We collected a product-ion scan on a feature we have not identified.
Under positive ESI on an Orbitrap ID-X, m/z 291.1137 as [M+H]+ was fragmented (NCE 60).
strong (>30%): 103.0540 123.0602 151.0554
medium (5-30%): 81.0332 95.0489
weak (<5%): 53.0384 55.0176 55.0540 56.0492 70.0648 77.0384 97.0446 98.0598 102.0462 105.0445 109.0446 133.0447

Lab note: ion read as [M+H]+, so M = 291.1137 - 1.0073 = 290.1064 Da.
Formula: C15H15FN2O3, -0.9 ppm, RDBE 9 (one of 20 candidates at 5 ppm).
Annotated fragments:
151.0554 C9H8FO+, loss of C6H8N2O2
133.0447 C9H6F+, loss of C6H10N2O3
123.0602 C8H8F+, loss of C7H8N2O3
103.0540 C8H7+, loss of C7H9FN2O3
81.0332 C5H5O+, loss of C10H11FN2O2
Solution: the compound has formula C15H15FN2O3 and SMILES O=C(NCc1ccoc1)NC1CCOc2ccc(F)cc21.
